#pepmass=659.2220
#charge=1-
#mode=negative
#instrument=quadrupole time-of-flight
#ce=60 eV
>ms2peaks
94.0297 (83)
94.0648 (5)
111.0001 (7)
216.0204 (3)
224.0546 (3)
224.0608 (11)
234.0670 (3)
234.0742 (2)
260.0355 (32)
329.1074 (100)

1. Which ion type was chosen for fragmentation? [2M-H]-
2. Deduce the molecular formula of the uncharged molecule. C18H19ClN2O2
3. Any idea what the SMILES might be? c1(=O)cccc(C(=O)NC(c2cccc(Cl)c2)C2CCCC2)[nH]1
